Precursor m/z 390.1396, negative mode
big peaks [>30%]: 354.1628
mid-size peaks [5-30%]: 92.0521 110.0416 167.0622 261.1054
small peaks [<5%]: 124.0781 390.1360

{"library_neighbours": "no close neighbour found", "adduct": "[M+Cl]-", "formula": "C20H22FN3O2", "fragments": "354.1628 C20H21FN3O2-, 167.0622 C8H8FN2O-, 110.0416 C6H5FN-", "smiles": "c1cccc(NC(=O)C2CCN(CC(=O)Nc3ccc(F)cc3)CC2)c1", "name": "1-{[(4-fluorophenyl)carbamoyl]methyl}-N-phenylpiperidine-4-carboxamide", "instrument": "Bruker timsTOF Pro 2", "collision_energy": "20/40/60 eV combined", "ccs": "193.1"}
